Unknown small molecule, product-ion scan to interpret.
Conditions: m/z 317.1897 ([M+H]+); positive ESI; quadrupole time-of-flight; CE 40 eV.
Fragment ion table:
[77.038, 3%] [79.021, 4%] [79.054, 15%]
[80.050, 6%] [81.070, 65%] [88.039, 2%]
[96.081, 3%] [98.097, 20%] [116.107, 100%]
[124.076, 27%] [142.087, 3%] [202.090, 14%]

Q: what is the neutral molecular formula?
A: C15H28N2O3S
Q: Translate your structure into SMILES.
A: CCS(=O)C1CCCCC1NC(=O)N1CCCC(CO)C1
